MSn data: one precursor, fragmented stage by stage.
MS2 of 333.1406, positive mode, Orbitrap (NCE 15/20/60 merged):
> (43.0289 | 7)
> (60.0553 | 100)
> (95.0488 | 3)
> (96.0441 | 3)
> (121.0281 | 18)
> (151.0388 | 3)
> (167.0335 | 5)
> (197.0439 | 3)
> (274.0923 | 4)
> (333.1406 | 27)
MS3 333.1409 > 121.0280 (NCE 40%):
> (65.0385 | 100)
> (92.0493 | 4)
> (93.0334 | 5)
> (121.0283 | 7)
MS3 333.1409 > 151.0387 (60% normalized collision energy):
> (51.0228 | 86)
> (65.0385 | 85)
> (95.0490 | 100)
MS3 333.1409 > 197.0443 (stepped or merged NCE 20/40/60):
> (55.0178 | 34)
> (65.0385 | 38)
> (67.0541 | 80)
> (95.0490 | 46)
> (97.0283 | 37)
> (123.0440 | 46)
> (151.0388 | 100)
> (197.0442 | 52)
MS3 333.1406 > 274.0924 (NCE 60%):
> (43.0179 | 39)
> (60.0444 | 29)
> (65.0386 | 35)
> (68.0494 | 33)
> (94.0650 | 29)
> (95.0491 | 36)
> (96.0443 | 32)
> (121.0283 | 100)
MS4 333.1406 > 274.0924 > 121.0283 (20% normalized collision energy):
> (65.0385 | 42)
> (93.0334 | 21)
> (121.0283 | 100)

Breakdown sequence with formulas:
C12H21N4O7+ -(C3H12N4O2)-> C9H9O5+
C12H21N4O7+ -(CH5N3)-> C11H16NO7+
{"adduct": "[M+H]+", "formula": "C12H20N4O7", "class": "Organic acids and derivatives > Carboxylic acids and derivatives > Carboxylic acid derivatives", "smiles": "OC(CO)C(O)C1OC(C(=O)O)=CC(N=C(N)N)C1NC(C)=O", "name": "Zanamivir"}
